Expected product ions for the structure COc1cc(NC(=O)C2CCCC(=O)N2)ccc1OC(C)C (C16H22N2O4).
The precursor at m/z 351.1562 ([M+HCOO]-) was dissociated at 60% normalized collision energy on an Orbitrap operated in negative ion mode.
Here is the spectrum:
44.9979 = 0.03; 122.0244 = 0.04 "C6H4NO2-"; 149.0114 = 1.00; 150.0191 = 0.09; 164.0348 = 0.48 "C8H6NO3-"; 204.0659 = 0.04 "C11H10NO3-"; 247.0720 = 0.37 "C12H11N2O4-"
